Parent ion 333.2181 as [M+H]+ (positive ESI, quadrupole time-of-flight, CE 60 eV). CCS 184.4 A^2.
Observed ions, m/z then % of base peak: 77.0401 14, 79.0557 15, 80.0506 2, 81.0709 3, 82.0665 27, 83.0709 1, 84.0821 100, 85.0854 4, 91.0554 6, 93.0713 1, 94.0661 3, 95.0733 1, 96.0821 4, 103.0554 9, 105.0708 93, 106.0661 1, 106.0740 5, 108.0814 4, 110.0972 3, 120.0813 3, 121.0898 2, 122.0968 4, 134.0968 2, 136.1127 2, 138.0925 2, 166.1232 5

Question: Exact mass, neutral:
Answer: 332.2100
Question: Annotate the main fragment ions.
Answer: 166.1232 C10H16NO+; 105.0708 C8H9+; 103.0554 C8H7+; 91.0554 C7H7+; 84.0821 C5H10N+; 82.0665 C5H8N+; 79.0557 C6H7+; 77.0401 C6H5+
Question: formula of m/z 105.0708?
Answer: C8H9+
Question: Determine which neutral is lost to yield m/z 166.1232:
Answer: C9H13NO2
Question: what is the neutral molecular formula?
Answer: C19H28N2O3
Question: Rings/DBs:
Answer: 7
Question: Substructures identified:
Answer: amide, alcohol, tertiary amine, benzene ring, pyrrolidine
Question: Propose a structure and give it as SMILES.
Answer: O1CCC(O)C(C2CCCN2CC(=O)NCc2cccc(C)c2)C1
